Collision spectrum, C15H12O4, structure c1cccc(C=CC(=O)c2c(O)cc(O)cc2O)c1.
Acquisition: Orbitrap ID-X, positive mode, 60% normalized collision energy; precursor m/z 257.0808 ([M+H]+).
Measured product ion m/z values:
MAJOR: 153.018 [C7H5O4+],103.054 [C8H7+] | MODERATE: 131.049 [C9H7O+],67.018,79.054 [C6H7+],69.033,68.997,91.054 [C7H7+],95.049 [C6H7O+] | MINOR: 97.028 [C5H5O2+],43.018,83.013
